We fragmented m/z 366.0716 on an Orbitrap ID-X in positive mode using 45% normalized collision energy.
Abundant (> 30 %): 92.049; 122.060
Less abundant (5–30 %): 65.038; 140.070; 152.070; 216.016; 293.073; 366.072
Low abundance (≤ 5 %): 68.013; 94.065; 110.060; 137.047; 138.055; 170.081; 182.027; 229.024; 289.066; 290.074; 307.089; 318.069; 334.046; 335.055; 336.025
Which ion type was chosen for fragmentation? [M+H-H2O]+
Give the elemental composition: C16H15F2N3O4S
Library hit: pantoprazole
Predicted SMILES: COc1ccnc(C[S+]([O-])c2nc3ccc(OC(F)F)cc3[nH]2)c1OC
